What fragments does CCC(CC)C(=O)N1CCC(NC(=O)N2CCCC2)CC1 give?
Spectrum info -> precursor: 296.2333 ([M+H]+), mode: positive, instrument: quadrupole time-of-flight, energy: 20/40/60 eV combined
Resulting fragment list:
m/z (Th)	RA
72.082	32
84.082	21
98.061	45
127.088	86
181.171	14
198.161	85
225.160	100
296.234	67
